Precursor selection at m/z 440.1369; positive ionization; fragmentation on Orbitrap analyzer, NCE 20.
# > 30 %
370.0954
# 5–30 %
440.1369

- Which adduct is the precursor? [M+H]+
- Formulas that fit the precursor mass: C15H32Cl2FN3O2S2 (-0.2 ppm), C23H22ClN3O4 (-0.6 ppm), C13H28ClFN3O8P (+2.2 ppm); 115 CHNOPSFCl formulas within 5 ppm
- What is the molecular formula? C23H22ClN3O4
- Functional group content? amide, lactam, benzene ring, aryl chloride
- Structure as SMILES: Cc1onc(-c2ccccc2Cl)c1C(=O)Nc1ccc2c(c1)OCC(C)(C)C(=O)N2C
